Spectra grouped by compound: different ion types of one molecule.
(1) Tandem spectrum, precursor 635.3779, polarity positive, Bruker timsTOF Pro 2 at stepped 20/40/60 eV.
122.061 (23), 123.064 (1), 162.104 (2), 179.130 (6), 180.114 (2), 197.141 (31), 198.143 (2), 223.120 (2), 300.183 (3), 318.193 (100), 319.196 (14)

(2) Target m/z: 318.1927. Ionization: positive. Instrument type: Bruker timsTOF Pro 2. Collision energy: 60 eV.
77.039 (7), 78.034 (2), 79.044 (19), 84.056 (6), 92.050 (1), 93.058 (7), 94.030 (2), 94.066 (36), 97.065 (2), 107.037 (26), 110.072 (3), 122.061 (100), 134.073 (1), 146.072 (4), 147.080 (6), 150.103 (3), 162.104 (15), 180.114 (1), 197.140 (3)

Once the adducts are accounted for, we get 317.1853 from 635.3779 as [2M+H]+; 317.1854 from 318.1927 as [M+H]+.
1. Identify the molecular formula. C16H23N5O2
2. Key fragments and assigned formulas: from the [M+H]+ precursor, 162.104 C9H12N3+, 122.061 C7H8NO+, 94.066 C6H8N+, 93.058 C6H7N+, 77.039 C6H5+
3. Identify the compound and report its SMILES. CCc1[nH]ccc1C(=O)NCC1CC(c2nncn2C)CC1O
